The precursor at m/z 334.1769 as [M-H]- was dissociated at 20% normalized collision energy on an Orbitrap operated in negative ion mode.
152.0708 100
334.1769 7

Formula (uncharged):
C17H25N3O4
Elucidated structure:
COc1cc(NC(=O)NC2CN(C3CCOCC3)C2)cc(OC)c1
